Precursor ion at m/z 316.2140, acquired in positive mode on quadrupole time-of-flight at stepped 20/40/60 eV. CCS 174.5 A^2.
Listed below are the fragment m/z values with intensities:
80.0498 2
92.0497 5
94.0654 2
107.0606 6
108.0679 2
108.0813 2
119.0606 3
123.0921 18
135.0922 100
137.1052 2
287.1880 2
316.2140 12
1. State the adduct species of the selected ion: [M+H]+
2. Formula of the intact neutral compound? C17H25N5O
3. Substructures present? secondary amine, aniline nitrogen, pyridine, pyrazole
4. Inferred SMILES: CN(C)c1ccncc1CNCC1CCCOC1c1cn[nH]c1
